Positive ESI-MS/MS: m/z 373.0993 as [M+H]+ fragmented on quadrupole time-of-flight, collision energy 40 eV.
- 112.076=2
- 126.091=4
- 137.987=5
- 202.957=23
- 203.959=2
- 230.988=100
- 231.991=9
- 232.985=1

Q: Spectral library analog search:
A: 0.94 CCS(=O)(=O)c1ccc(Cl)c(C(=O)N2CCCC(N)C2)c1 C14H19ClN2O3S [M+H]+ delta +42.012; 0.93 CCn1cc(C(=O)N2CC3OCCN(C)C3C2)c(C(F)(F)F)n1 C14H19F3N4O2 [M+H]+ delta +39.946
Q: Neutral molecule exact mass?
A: 372.0911
Q: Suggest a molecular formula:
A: C16H21ClN2O4S
Q: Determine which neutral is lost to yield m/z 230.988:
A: C7H14N2O
Q: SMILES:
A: CCS(=O)(=O)c1ccc(Cl)c(C(=O)N2CC3OCCN(C)C3C2)c1
